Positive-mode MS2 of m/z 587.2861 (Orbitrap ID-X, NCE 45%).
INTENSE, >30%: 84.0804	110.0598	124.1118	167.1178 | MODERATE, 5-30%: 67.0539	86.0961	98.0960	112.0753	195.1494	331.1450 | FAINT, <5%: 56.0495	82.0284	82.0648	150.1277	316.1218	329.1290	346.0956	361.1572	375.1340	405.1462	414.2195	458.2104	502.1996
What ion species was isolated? [M+H]+. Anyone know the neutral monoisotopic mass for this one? 586.2791. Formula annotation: C33H38N4O6. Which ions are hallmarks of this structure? 84.0804 = tetrahydropyridinium (piperidine type). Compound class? Alkaloids and derivatives / Camptothecins. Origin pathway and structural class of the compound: Alkaloids; Tryptophan alkaloids. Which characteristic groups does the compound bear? lactone, alcohol, tertiary amine, carbamate, benzene ring, pyridine, piperidine. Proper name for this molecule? irinotecan. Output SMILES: CCc1c2c(nc3ccc(OC(=O)N4CCC(N5CCCCC5)CC4)cc13)-c1cc3c(c(=O)n1C2)COC(=O)C3(O)CC.
